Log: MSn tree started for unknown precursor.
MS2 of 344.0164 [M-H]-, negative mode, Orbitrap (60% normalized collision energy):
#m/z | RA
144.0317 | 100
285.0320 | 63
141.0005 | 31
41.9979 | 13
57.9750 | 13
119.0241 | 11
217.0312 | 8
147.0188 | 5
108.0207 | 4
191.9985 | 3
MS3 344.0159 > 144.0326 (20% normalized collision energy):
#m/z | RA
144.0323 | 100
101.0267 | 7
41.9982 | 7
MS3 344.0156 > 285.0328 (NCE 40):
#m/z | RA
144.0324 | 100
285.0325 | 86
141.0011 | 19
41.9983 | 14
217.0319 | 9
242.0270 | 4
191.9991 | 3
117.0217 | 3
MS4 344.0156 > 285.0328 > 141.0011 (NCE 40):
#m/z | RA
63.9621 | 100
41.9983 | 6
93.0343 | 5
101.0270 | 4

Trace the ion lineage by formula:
C15H10N3O3S2- -(CHNS)-> C14H9N2O3S- -(C8H4N2O)-> C6H5O2S-
1. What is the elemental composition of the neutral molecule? C15H11N3O3S2
2. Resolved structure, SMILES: O=C(Nc1nncs1)c1ccc(S(=O)(=O)c2ccccc2)cc1
